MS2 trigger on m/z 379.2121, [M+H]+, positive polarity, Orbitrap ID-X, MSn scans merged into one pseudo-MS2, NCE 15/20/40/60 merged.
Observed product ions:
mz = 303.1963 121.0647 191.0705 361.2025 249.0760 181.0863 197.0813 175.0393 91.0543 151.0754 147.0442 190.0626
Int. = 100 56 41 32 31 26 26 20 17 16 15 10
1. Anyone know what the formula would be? C21H30O6
2. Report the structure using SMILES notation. O(C)C1=C(OC)C(=O)C(C=C(CCCCCCCCC)C(=O)O)=C(C)C1=O
